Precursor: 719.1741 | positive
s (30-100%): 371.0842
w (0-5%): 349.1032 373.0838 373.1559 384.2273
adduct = [2M+Na]+
formula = C17H17FN2O3S
instrument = Bruker timsTOF Pro 2
collision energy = 40 eV
ccs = 260.6
